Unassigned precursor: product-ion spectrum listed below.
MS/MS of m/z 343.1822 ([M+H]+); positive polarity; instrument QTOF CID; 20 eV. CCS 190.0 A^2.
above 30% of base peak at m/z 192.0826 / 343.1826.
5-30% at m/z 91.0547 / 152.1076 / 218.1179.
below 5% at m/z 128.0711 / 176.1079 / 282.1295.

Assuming [M+H]+, what neutral mass results? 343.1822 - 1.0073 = 342.1749 Da.
Of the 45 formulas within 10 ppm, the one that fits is C20H23FN2O2 (+1.7 ppm, RDBE 10).
Peak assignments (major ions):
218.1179 C13H16NO2+, loss of C7H8FN
192.0826 C11H11FNO+, loss of C9H13NO
91.0547 C7H7+, loss of C13H17FN2O2; benzyl/tropylium
Here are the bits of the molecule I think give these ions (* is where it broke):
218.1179 *C(=O)CC1CN(Cc2ccccc2)CCO1
192.0826 *CC(*)CC(=O)Nc1cc(F)ccc1C
91.0547 *Cc1ccccc1
Verdict: Cc1ccc(F)cc1NC(=O)CC1CN(Cc2ccccc2)CCO1 (formula C20H23FN2O2).
